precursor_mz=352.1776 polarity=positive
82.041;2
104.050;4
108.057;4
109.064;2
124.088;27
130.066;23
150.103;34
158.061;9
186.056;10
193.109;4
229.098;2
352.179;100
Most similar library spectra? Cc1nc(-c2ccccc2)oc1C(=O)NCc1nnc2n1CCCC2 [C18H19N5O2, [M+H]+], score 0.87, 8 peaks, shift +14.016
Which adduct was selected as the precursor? [M+H]+
Neutral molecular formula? C19H21N5O2
Annotate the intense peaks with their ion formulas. 150.103 C8H12N3+, 130.066 C9H8N+, 124.088 C6H10N3+
Proposed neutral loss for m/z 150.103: C11H10N2O2
Which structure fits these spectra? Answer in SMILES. Cc1nc(-c2ccccc2)oc1C(=O)NC(C)c1nnc2n1CCCC2
MS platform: Bruker timsTOF Pro 2
Collision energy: stepped 20/40/60 eV
CCS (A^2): 193.5
